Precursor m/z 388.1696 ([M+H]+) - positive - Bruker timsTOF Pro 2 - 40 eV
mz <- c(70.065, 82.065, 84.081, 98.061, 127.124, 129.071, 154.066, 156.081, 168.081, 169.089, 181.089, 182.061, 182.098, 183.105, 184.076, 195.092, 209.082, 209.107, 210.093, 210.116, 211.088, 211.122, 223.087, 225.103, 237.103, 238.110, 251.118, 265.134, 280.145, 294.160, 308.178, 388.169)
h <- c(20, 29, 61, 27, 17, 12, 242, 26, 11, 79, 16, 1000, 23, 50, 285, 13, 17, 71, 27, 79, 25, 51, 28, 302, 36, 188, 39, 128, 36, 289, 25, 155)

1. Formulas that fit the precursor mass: C20H25N3O3S (+1.7 ppm), C14H27F2N3O5S (-4.2 ppm), C15H23F2N7OS (-7.7 ppm), C14H30NO9P (-9.0 ppm); 94 CHNOPSFCl formulas within 10 ppm
2. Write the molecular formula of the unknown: C20H25N3O3S
3. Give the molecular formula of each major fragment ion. 294.160 C18H20N3O+; 265.134 C17H17N2O+; 238.110 C15H14N2O+; 225.103 C14H13N2O+; 209.107 C14H13N2+; 184.076 C12H10NO+; 182.061 C12H8NO+; 154.066 C11H8N+
4. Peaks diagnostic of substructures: 84.081 = tetrahydropyridinium (piperidine type)
5. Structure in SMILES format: CCN(C1CCN(C(=O)c2cncc(-c3ccccc3)c2)CC1)S(C)(=O)=O
